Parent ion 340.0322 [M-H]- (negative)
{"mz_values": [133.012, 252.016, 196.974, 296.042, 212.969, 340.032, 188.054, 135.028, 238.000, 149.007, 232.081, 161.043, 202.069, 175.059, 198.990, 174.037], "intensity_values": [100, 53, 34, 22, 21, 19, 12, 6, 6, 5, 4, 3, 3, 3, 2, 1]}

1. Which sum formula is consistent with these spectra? C14H15NO5S2
2. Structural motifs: carboxylic acid, sulfonamide, benzene ring, morpholine, thiophene
3. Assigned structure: CC1OCCN(S(=O)(=O)c2csc3ccccc23)C1C(=O)O
4. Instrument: Bruker timsTOF Pro 2
5. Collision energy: stepped 20/40/60 eV
6. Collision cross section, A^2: 173.2
